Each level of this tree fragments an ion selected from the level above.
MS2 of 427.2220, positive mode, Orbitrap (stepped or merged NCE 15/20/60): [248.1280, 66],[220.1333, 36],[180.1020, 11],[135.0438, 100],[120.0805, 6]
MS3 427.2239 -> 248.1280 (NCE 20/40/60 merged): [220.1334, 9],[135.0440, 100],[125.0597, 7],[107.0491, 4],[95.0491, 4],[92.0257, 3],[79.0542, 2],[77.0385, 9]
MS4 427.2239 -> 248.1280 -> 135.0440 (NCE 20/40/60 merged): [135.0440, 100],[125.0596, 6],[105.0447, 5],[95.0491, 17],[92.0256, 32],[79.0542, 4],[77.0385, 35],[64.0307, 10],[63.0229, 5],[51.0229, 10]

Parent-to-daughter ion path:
C24H31N2O5+ -(C10H13NO2)-> C14H18NO3+ -(C6H11NO)-> C8H7O2+
adduct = [M+H]+
formula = C24H30N2O5
smiles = COC(=O)C(Cc1ccccc1)NC(=O)C(CC(C)C)NC(=O)c1ccc(OC)cc1
